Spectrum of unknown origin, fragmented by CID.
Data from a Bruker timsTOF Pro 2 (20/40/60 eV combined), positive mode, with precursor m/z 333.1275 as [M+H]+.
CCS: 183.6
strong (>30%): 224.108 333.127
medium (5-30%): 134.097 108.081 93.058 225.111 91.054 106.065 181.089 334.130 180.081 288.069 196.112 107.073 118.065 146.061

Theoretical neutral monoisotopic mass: 332.1195. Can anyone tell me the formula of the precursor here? C17H21N2O3S+. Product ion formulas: 224.108 C15H14NO+; 108.081 C7H10N+; 106.065 C7H8N+; 93.058 C6H7N+; 91.054 C7H7+. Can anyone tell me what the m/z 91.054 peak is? C7H7+. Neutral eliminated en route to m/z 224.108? C2H7NO2S. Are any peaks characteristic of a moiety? 91.054 = benzyl/tropylium. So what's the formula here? C17H20N2O3S. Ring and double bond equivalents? 9. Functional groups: amide, sulfonamide, benzene ring. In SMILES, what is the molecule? CCNS(=O)(=O)c1ccc(CC(=O)Nc2ccccc2C)cc1. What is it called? 2-[4-(ethylsulfamoyl)phenyl]-N-(2-methylphenyl)acetamide.
